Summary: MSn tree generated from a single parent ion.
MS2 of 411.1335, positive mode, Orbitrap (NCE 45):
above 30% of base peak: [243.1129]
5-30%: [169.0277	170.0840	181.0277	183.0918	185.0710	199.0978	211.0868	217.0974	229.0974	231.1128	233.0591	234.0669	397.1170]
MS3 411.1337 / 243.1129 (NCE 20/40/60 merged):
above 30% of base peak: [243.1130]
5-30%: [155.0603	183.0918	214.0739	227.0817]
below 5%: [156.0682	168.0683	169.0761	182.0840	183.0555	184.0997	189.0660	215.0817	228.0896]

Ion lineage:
C20H20ClN6O2+, minus C6H5ClN4 gives C14H15N2O2+
Question: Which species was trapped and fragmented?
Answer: [M+H]+
Question: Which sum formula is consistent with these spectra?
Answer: C20H19ClN6O2
Question: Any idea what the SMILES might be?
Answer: COC(=O)c1ccc2nc(C3CCN(c4ncnc5[nH]cc(Cl)c45)CC3)[nH]c2c1
